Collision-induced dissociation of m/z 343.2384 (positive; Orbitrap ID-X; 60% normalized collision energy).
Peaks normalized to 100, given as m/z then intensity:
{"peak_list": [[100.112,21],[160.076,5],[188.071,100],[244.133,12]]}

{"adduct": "[M+H]+", "formula": "C21H30N2O2", "fragments": "244.133 C15H18NO2+, 188.071 C11H10NO2+, 100.112 C6H14N+", "smiles": "Cc1[nH]c2ccc(OCC(C)C)cc2c(=O)c1CN1CCC(C)CC1"}
